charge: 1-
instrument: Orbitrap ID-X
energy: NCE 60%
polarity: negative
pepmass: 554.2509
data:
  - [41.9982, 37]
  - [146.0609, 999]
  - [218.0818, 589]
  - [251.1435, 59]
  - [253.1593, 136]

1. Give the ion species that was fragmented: [M-H]-
2. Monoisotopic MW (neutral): 555.2596
3. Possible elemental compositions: C23H35F6N7S (+0.5 ppm), C29H43ClFNO4S (-0.6 ppm), C32H36F3NO4 (-2.6 ppm), C16H42ClN9O8S (+2.9 ppm), C29H46ClNO3S2 (-4.7 ppm); 162 CHNOPSFCl formulas within 5 ppm
4. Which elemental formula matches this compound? C32H36F3NO4
5. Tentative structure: Cc1cc(OC(CCC(F)(F)F)c2ccc(C(=O)NCCC(=O)O)cc2)cc(C)c1-c1ccc(C(C)(C)C)cc1
6. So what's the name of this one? Adomeglivant
